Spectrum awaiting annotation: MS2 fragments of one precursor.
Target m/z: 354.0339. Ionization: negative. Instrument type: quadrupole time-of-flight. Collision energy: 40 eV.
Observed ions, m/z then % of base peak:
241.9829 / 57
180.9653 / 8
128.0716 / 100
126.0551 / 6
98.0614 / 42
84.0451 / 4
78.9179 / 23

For [M-H]- the neutral molecule weighs 354.0339 + 1.0073 = 355.0412.
Allowing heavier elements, C15H18BrNO4 fits at -2.1 ppm (RDBE 7).
Peak-by-peak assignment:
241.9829 C9H9BrNO2-, loss of C6H8O2
180.9653 C8H6Br-, loss of C7H11NO4
128.0716 C6H10NO2-, loss of C9H7BrO2
98.0614 C5H8NO-, loss of C10H9BrO3
78.9179 Br-, loss of C15H17NO4; bromide
Putative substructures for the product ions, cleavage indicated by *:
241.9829 *NC(CC(=O)O)c1ccc(Br)cc1
180.9653 *CC(*)c1ccc(Br)cc1
128.0716 *NC(=O)CC1CCOC1
Assigned: 3-(4-bromophenyl)-3-[2-(oxolan-3-yl)acetamido]propanoic acid / C15H18BrNO4 / O=C(O)CC(NC(=O)CC1CCOC1)c1ccc(Br)cc1
